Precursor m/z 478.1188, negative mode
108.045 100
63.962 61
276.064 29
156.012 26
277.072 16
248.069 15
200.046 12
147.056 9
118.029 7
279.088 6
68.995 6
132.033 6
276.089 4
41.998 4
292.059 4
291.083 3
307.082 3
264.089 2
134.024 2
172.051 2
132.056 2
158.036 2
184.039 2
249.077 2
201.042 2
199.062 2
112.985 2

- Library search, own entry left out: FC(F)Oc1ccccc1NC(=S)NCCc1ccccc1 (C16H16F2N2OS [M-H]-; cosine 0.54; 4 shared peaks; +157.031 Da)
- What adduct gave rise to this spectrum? [M-H]-
- Calc. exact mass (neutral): 479.1263
- Possible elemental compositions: C23H21N5O5S (-0.5 ppm), C14H21F4N5O9 (-3.1 ppm), C14H20F2N9O6P (+3.9 ppm), C20H20ClF2N7O3 (-4.9 ppm); 176 CHNOPSFCl formulas within 5 ppm
- Chemical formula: C23H21N5O5S
- Top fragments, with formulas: 277.072 C15H9N4O2-; 156.012 C6H6NO2S-; 63.962 O2S-
- Putative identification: Avosentan
- Give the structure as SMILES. COc1ccccc1Oc1c(NS(=O)(=O)c2ccc(C)cn2)nc(-c2ccncc2)nc1OC
- Which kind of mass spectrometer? Orbitrap ID-X
- Energy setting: 60% (normalized)
